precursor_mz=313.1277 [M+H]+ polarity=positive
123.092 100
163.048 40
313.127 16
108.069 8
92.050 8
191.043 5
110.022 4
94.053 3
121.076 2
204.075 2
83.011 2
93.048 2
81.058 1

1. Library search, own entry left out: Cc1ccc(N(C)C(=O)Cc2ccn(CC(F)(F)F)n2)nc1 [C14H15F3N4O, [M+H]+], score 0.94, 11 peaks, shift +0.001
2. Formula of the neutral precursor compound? C14H15F3N4O
3. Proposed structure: C(n1ccc(CC(=O)N(C)c2cccc(C)n2)n1)C(F)(F)F
4. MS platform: Bruker timsTOF Pro 2
5. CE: stepped 20/40/60 eV
6. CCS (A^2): 164.4
